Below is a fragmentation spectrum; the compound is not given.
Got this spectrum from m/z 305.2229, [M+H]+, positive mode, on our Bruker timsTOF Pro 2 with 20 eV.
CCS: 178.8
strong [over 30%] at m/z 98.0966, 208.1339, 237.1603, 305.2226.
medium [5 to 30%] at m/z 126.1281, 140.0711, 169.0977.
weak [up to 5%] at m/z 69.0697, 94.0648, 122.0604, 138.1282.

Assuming [M+H]+, what neutral mass results? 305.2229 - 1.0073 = 304.2156 Da.
Tolerance 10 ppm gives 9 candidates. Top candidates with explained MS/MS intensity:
C11H28N8S -0.5 ppm, 36%
C18H28N2O2 +1.8 ppm, 100%
C15H29FN2O3 -2.0 ppm, 36%
C13H29ClN6 +4.6 ppm, 36%
C16H27F3N2 +9.8 ppm, 36%
The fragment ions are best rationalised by C18H28N2O2 (delta +1.8 ppm, RDBE 6).
Product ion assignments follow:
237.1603 C13H21N2O2+, loss of C5H8
208.1339 C12H18NO2+, loss of C6H11N
169.0977 C8H13N2O2+, loss of C10H16
140.0711 C7H10NO2+, loss of C11H19N
126.1281 C8H16N+, loss of C10H13NO2
122.0604 C7H8NO+, loss of C11H21NO
98.0966 C6H12N+, loss of C12H17NO2
Fragment-to-structure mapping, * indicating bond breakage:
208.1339 *C(=O)CC(*)C(=O)N(CC=C)C1CCCC1
169.0977 *N1CC(C(=O)N(*)CC=C)CC1=O
126.1281 *N(CC=C)C1CCCC1
In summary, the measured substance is C=CCN(C(=O)C1CC(=O)N(C2CCCC2)C1)C1CCCC1, of composition C18H28N2O2.
Record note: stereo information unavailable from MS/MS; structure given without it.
